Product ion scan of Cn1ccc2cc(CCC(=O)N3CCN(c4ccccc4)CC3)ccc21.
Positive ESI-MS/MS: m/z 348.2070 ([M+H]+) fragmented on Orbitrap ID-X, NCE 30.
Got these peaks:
120.0806/2
144.0807/55
163.1229/100
186.0915/24
348.2077/3
